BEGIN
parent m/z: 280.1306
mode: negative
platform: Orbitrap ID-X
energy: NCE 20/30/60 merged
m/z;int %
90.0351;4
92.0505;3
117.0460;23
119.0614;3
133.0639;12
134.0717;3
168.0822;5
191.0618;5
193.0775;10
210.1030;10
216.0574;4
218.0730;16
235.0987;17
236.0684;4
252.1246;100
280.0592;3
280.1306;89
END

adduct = [M-H]-
neutral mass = 281.1389
formula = C14H15N7
fragments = 252.1246 C14H14N5-, 235.0987 C14H11N4-, 117.0460 C7H5N2-
neutral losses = N2 (nitrogen) to 252.1246
rdbe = 11
class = Benzene and substituted derivatives / Phenylhydrazines
smiles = N=C(N)c1ccc(N=NNc2ccc(C(=N)N)cc2)cc1
name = Diminazene
